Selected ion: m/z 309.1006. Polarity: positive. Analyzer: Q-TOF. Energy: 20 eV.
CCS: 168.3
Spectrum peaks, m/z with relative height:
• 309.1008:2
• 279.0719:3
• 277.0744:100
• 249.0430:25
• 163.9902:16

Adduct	[M+H]+
Formula	C15H17ClN2O3
Name	4-chloro-3-[3-(2-methoxyethyl)morpholine-4-carbonyl]benzonitrile
Smiles	Clc1ccc(C#N)cc1C(=O)N1CCOCC1CCOC
